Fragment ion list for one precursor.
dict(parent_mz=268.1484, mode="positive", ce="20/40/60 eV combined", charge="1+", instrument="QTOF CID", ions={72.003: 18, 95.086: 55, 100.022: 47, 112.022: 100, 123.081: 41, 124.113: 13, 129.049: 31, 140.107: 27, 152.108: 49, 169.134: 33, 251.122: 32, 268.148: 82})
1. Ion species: [M+H]+
2. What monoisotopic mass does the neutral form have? 267.1405
3. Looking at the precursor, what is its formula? C13H22N3OS+
4. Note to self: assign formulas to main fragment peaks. 251.122 C13H19N2OS+; 169.134 C9H17N2O+; 152.108 C9H14NO+; 129.049 C5H9N2S+; 123.081 C8H11O+; 112.022 C5H6NS+; 100.022 C4H6NS+; 95.086 C7H11+
5. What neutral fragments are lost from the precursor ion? H3N (ammonia) to 251.122
6. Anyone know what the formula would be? C13H21N3OS
7. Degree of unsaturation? 5
8. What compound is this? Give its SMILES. s1cc(C)nc1CNC1CCCCCC1C(N)=O
